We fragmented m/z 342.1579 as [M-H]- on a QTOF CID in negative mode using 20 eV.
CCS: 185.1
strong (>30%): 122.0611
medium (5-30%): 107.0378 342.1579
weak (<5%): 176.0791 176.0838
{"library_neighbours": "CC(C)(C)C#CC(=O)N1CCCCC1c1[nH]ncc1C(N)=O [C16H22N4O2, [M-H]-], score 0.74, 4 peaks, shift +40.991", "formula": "C17H21N5O3", "rdbe": "10", "smiles": "n1(C)nccc1C1C(NC(=O)Cc2cccc(OC)n2)CC(=O)N1C"}
